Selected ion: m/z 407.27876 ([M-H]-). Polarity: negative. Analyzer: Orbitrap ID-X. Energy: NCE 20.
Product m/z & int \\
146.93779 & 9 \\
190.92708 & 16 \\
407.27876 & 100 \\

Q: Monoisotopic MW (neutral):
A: 408.2876
Q: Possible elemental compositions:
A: C17H37FN6O4 (0.0 ppm), C24H40O5 (-3.8 ppm), C20H36F4N4 (-3.9 ppm), C20H44N2O2S2 (+4.0 ppm); 14 CHNOPSFCl formulas within 5 ppm
Q: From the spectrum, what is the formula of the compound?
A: C24H40O5
